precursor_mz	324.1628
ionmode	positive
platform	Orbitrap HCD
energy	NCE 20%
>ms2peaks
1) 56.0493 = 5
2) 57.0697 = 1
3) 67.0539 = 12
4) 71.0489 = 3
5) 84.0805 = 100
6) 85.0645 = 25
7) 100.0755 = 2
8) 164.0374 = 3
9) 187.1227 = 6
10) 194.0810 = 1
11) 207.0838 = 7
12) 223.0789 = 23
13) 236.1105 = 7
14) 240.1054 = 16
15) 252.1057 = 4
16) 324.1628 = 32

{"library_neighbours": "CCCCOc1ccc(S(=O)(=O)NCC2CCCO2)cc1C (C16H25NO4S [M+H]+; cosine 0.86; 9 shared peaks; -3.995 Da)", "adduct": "[M+H]+", "formula": "C17H25NO3S", "fragments": "223.0789 C12H15O2S+; 85.0645 C5H9O+; 84.0805 C5H10N+", "smiles": "O=S(=O)(NCC1CCCO1)c1ccc(C2CCCCC2)cc1"}
